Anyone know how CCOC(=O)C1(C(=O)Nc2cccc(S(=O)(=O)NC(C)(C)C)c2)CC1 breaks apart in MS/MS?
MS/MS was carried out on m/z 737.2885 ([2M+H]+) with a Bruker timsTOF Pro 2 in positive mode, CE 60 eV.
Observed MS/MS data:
250.017 4
232.097 7
152.071 2
141.055 100
113.023 21
95.013 2
